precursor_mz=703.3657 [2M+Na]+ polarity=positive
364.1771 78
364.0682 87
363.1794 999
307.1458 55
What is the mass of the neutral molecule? 340.1899. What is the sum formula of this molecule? C19H24N4O2. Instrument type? Bruker timsTOF Pro 2. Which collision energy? stepped 20/40/60 eV.
